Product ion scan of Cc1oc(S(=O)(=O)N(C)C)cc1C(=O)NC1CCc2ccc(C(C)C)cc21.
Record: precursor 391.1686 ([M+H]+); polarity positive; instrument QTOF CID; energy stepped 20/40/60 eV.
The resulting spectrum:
Peak	peak_mz	height [%]
1	115.0547	4
2	117.0704	42
3	159.1173	100
4	216.0330	2
5	233.0598	20
